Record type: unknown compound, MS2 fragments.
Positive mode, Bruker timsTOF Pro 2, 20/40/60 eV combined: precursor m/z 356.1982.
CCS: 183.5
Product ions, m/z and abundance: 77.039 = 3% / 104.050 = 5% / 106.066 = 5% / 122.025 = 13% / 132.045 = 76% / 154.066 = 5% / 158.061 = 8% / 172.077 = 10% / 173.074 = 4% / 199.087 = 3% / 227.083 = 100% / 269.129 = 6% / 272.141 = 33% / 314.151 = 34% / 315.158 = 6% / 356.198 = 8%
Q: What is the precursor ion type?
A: [M+H-H2O]+
Q: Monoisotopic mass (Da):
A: 373.2002
Q: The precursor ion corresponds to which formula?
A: C20H26N3O3+
Q: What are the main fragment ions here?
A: 314.151 C17H20N3O3+; 227.083 C13H11N2O2+; 132.045 C8H6NO+
Q: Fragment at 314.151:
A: C17H20N3O3+
Q: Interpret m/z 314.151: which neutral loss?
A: C3H6
Q: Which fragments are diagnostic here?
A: 77.039 = phenyl
Q: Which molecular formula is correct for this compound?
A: C20H27N3O4
Q: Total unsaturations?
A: 9
Q: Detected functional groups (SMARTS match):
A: amide; lactam; benzene ring; pyrrolidine
Q: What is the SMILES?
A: C1CCN(C(=O)COc2cccc(NC(=O)CN3CCCCCC3=O)c2)C1
Q: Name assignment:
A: N-{3-[2-oxo-2-(pyrrolidin-1-yl)ethoxy]phenyl}-2-(2-oxoazepan-1-yl)acetamide
